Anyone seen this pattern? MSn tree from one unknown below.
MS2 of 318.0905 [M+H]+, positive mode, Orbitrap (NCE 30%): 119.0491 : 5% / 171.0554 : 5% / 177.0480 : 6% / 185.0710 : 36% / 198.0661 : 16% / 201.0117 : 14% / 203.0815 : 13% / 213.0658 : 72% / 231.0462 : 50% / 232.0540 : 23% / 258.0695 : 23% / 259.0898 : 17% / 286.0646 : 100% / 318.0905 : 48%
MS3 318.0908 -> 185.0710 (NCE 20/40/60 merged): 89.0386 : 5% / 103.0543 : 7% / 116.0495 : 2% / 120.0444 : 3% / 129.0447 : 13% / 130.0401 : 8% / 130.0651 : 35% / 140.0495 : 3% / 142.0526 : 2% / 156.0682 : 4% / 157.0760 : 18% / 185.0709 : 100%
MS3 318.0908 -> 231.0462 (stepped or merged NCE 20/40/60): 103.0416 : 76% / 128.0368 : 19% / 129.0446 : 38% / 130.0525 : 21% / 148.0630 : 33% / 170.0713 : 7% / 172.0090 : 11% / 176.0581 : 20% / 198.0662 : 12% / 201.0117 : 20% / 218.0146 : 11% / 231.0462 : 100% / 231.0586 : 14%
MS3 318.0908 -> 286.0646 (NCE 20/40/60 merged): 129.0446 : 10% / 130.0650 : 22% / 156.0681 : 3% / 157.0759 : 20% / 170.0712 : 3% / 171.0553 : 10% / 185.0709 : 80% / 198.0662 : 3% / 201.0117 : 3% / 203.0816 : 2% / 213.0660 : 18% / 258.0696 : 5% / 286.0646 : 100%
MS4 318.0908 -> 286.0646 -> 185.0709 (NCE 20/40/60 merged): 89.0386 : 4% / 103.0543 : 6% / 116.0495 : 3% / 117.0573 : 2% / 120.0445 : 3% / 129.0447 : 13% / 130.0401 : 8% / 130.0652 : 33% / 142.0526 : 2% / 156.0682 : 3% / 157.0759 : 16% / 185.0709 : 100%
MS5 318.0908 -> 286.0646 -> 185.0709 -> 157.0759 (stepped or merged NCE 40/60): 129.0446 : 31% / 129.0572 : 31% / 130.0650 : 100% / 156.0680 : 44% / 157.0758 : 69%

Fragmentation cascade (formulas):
C15H16N3O3S+ -(CH4O)-> C14H12N3O2S+
Q: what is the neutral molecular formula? C15H15N3O3S. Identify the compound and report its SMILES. COC(=O)C(C)Sc1nc2c([nH]c3ccccc32)c(=O)n1C.
